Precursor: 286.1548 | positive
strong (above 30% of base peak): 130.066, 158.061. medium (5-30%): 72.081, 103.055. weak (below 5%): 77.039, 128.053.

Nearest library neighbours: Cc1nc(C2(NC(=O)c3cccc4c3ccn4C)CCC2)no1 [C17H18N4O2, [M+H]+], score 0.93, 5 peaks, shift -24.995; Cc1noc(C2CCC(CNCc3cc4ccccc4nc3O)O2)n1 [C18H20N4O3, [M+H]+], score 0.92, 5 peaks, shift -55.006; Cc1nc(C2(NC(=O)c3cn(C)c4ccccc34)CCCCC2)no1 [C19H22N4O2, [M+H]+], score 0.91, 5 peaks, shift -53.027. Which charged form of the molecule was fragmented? [M+H]+. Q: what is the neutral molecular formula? C16H19N3O2. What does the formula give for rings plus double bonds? 9. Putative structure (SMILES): C1CCCN1C(=O)CNC(=O)c1cccc2c1ccn2C. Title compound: 1-methyl-N-[2-oxo-2-(pyrrolidin-1-yl)ethyl]-1H-indole-4-carboxamide. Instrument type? Bruker timsTOF Pro 2. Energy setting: 40 eV. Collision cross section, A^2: 168.6.
